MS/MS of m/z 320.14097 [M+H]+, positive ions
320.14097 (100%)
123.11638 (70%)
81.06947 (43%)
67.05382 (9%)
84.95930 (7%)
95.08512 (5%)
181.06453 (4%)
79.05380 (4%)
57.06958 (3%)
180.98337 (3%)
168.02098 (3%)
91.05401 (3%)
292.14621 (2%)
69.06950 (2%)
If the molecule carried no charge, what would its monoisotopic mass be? 319.1339. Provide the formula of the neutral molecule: C18H22ClNO2. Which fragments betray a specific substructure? 57.06958 = butyl cation. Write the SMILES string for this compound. C1(C)(C)C2(C)CCC1(C(=O)Nc1cccc(Cl)c1C)CC2=O. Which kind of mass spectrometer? Orbitrap ID-X. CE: NCE 20/45/60 merged.
